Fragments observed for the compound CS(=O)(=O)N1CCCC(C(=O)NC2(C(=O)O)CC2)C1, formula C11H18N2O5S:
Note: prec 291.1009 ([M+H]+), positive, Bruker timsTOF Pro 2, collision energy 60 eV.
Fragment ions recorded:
peak(78.9853, 3)
peak(82.0657, 11)
peak(83.0731, 11)
peak(84.0817, 100)
peak(108.0118, 6)
peak(112.0756, 4)
peak(162.0592, 4)
